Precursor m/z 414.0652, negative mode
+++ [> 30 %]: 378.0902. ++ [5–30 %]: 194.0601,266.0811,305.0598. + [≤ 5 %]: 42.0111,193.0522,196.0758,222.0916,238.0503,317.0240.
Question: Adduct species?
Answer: [M+Cl]-
Question: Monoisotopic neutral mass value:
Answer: 379.0975
Question: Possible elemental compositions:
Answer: C14H23FN3O2PS2 (+1.2 ppm), C21H18NO4P (-4.1 ppm), C22H18ClNO3 (-4.5 ppm), C23H16ClF2N (+4.9 ppm); 72 CHNOPSFCl formulas within 5 ppm
Question: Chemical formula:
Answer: C22H18ClNO3
Question: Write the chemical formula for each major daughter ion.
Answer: 378.0902 C22H17ClNO3-; 266.0811 C16H12NO3-; 194.0601 C13H8NO-
Question: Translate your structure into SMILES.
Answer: CCOC(=O)C1=C(C)NC2=C(C(=O)c3ccccc32)C1c1cccc(Cl)c1
Question: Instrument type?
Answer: Orbitrap ID-X
Question: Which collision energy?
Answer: merged NCE 15/20/60
